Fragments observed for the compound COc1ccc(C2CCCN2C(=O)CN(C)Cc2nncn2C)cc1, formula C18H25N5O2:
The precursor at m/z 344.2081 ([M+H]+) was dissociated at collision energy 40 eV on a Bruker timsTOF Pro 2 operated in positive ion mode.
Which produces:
data <- data.frame(mz = c(96.056, 99.056, 121.065, 139.098, 161.097, 163.113, 190.123, 261.161),
  height = c(18, 12, 100, 31, 25, 21, 13, 12))
